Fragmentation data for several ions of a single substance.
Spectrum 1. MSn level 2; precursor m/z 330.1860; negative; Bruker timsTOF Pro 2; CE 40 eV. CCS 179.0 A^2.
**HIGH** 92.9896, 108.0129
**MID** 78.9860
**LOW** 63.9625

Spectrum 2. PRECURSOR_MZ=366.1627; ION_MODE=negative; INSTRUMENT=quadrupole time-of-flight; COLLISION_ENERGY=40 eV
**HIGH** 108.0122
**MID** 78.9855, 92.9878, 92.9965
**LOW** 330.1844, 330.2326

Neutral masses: 331.1933 from 330.1860 as [M-H]-, 331.1933 from 366.1627 as [M+Cl]-.
Based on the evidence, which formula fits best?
C15H29N3O3S
Top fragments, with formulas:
from the [M+Cl]- precursor, 330.1844 C15H28N3O3S-, 108.0122 C2H6NO2S-, 78.9855 CH3O2S-
Structural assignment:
CNS(=O)(=O)CC(=O)NCC1(N2CCCCC2)CCCCC1
